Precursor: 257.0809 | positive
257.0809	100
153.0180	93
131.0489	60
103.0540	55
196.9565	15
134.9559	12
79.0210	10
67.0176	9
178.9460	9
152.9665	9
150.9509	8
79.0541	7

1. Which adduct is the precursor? [M+H]+
2. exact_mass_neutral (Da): 256.0736
3. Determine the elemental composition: C15H12O4
4. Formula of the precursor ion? C15H13O4+
5. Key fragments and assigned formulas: 153.0180 C7H5O4+; 131.0489 C9H7O+; 103.0540 C8H7+; 79.0541 C6H7+
6. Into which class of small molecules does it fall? Phenylpropanoids and polyketides > Linear 1,3-diarylpropanoids
7. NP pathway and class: Shikimates and Phenylpropanoids / Flavonoids / Chalcones
8. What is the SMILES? C(=Cc1ccccc1)C(=O)c1c(O)cc(O)cc1O
9. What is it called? Pinocembrin chalcone
10. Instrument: Orbitrap ID-X
11. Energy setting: merged NCE 20/30/60
